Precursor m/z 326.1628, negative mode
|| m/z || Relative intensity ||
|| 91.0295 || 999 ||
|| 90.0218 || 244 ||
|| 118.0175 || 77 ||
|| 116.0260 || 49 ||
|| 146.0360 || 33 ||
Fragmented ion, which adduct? [M-H]-
Formula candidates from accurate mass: C14H30FNO2S2 (-0.4 ppm), C17H21N5O2 (+1.7 ppm), C11H23F2N5O4 (-5.3 ppm), C10H26FN7S2 (+7.8 ppm); 30 CHNOPSFCl formulas within 10 ppm
Which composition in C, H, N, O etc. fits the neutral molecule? C17H21N5O2
Annotate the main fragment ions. 146.0360 C7H4N3O-, 116.0260 C6H2N3-, 91.0295 C5H3N2-, 90.0218 C5H2N2-
Substructures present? amide, nitrile, pyrazole
Resolved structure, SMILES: CCn1nccc1C1OCCCC1CNC(=O)c1c[nH]c(C#N)c1
Which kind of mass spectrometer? Bruker timsTOF Pro 2
Collision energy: 60 eV
CCS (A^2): 184.6
